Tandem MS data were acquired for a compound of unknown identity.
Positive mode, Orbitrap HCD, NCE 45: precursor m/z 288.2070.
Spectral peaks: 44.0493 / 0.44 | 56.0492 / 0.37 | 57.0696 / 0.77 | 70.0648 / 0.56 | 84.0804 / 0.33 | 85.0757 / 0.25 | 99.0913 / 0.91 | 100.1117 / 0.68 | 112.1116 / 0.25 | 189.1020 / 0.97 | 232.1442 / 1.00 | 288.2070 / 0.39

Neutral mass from [M+H]+: 288.2070 - 1.0073 = 287.1997 Da.
Considering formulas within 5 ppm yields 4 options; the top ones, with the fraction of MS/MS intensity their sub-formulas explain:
C17H25N3O -0.1 ppm, 100%
C7H23F2N9O +1.3 ppm, 59%
C14H26FN3O2 -4.1 ppm, 70%
C12H25F4N3 +4.4 ppm, 29%
Assigned: C17H25N3O; ppm error -0.1; rings + double bonds 7.
Product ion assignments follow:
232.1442 C13H18N3O+, loss of butene (C4H8)
189.1020 C11H13N2O+, loss of C6H13N
100.1117 C6H14N+, loss of C11H12N2O
99.0913 C5H11N2+, loss of C12H15NO
70.0648 C4H8N+, loss of C13H18N2O
57.0696 C4H9+, loss of C13H17N3O; butyl cation
44.0493 C2H6N+, loss of C15H20N2O
Substructures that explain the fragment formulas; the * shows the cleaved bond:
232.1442 *N1CCN(CCOc2cccc(C#N)c2)CC1
70.0648 *N(*)CC(C)C
57.0696 *CC(C)C
The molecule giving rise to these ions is CC(C)CN1CCN(CCOc2cccc(C#N)c2)CC1 (C17H25N3O).
